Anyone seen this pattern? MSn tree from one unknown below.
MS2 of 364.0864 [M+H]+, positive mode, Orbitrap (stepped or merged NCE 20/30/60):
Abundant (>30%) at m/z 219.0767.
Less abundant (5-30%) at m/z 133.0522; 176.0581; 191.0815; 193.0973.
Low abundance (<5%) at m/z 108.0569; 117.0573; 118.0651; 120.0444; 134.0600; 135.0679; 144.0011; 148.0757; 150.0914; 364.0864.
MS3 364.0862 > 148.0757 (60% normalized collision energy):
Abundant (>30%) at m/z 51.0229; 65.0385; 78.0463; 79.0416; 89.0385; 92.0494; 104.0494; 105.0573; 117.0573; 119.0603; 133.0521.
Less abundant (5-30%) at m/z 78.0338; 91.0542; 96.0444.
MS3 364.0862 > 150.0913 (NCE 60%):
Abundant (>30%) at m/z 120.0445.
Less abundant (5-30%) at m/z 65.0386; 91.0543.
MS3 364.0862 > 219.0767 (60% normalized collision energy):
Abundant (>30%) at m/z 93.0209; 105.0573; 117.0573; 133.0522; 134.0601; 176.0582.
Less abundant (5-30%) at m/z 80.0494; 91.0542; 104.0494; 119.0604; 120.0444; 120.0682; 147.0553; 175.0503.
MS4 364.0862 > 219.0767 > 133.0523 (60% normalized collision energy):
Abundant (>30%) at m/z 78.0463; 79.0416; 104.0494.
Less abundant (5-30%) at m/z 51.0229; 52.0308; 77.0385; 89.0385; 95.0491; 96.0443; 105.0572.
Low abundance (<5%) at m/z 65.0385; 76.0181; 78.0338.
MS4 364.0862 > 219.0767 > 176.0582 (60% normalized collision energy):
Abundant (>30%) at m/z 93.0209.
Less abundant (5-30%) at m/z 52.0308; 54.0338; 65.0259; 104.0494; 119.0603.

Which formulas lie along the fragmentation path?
C17H16ClFN3O3+ -(C8H6ClFN2O2)-> C9H10NO+
C17H16ClFN3O3+ -(C8H4ClFN2O2)-> C9H12NO+
C17H16ClFN3O3+ -(C6H5ClFN)-> C11H11N2O3+ -(C3H4NO2)-> C8H7NO+
C17H16ClFN3O3+ -(C6H5ClFN)-> C11H11N2O3+ -(C2H3O)-> C9H8N2O2+
- State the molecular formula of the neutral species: C17H15ClFN3O3
- Report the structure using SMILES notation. COc1ccc(C(=O)Nc2cccc(F)c2Cl)cc1N1CCNC1=O
